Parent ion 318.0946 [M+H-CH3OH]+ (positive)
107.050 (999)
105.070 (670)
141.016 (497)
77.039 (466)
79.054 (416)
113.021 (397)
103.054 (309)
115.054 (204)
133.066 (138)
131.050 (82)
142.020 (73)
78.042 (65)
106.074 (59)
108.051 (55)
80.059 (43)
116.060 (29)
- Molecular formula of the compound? C18H17F2NO4
- Identify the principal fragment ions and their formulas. 141.016 C7H3F2O+, 115.054 C9H7+, 113.021 C6H3F2+, 107.050 C7H7O+, 105.070 C8H9+, 103.054 C8H7+, 79.054 C6H7+, 77.039 C6H5+
- Structural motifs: ester; amide; phenol; methoxy; benzene ring; aryl fluoride
- Which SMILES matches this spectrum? COC(=O)C(CNC(=O)c1ccc(F)c(F)c1)Cc1ccc(O)cc1
- Which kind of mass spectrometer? Bruker timsTOF Pro 2
- Energy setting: 60 eV
- CCS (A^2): 164.8
